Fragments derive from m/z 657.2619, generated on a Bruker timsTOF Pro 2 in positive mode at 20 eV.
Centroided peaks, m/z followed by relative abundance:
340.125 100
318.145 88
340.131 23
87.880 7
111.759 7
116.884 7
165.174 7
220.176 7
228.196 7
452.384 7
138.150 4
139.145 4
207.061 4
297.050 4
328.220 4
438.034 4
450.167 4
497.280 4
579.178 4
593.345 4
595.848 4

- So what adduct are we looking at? [2M+Na]+
- Top-ranked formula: C14H21F2N3OS
- From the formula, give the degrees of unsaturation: 5
- Annotated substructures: amide; piperidine; thiazole
- Can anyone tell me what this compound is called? 2-{2-[(2,2-difluoroethyl)amino]-1,3-thiazol-4-yl}-1-(2,3-dimethylpiperidin-1-yl)ethan-1-one
- Elucidated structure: CC1CCCN(C(=O)Cc2csc(NCC(F)F)n2)C1C
